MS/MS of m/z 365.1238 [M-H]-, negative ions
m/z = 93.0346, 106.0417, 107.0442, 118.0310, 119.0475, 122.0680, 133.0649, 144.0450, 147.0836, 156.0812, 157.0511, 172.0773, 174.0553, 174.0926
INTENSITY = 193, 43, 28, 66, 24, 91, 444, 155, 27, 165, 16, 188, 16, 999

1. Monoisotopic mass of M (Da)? 366.1304
2. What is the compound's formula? C17H17F3N4O2
3. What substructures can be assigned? urea, benzene ring, furan, pyrazole, trifluoromethyl
4. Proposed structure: CC(c1cc2ccccc2o1)N(C)C(=O)Nc1cnn(CC(F)(F)F)c1
5. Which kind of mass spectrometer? Bruker timsTOF Pro 2
6. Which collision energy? 40 eV
7. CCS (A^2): 212.4
